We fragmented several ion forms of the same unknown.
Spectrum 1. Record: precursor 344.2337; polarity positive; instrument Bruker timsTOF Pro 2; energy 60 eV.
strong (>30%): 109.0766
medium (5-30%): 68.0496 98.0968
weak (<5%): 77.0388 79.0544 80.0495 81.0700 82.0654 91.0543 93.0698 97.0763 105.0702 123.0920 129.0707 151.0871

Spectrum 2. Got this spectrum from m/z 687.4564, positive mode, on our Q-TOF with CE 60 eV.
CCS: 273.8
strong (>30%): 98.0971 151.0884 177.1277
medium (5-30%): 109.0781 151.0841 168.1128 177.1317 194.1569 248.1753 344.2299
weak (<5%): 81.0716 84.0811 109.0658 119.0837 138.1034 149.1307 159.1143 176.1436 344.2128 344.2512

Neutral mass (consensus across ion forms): 343.2264 from 344.2337 as [M+H]+; 343.2246 from 687.4564 as [2M+H]+
Formula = C20H29N3O2
Fragments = from the [2M+H]+ precursor, 194.1569 C12H20NO+; 151.0884 C8H11N2O+; 109.0781 C6H9N2+; 109.0658 C7H9O+; 98.0971 C6H12N+
Smiles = CCc1ccc(C2CC(C)CCN2C(=O)CCc2cn(C)nc2C)o1
Name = 3-(1,3-dimethyl-1H-pyrazol-4-yl)-1-[2-(5-ethylfuran-2-yl)-4-methylpiperidin-1-yl]propan-1-one
